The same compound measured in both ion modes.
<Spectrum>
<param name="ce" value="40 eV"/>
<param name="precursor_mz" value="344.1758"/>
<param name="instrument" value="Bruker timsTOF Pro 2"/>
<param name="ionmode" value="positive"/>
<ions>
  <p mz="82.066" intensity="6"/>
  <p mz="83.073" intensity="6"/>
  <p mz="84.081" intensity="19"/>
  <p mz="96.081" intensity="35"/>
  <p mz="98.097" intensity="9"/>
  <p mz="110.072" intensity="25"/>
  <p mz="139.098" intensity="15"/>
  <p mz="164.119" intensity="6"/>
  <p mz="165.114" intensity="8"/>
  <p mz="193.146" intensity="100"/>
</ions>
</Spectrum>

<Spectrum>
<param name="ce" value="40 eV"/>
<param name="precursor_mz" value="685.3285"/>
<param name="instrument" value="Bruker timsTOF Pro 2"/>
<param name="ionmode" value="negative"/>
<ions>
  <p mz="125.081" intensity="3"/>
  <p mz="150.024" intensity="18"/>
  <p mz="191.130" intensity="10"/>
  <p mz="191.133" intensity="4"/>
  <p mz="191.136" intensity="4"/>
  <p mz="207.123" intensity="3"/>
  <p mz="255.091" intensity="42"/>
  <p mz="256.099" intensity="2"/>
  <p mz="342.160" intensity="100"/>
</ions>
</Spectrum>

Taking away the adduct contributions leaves 343.1685 from 344.1758 as [M+H]+, 343.1679 from 685.3285 as [2M-H]-.
formula: C14H25N5O3S
fragments: from the [M+H]+ precursor, 193.146 C10H17N4+; 139.098 C6H11N4+; 110.072 C5H8N3+; 96.081 C6H10N+; 84.081 C5H10N+
smiles: O=S(=O)(C1CCCN(Cc2n[nH]c(CC)n2)C1)N1CCOCC1
